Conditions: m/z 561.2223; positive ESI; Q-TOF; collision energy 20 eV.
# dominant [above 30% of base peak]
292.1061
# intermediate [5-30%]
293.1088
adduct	[2M+Na]+
formula	C15H15N3O2
fragments	292.1061 C15H15N3NaO2+
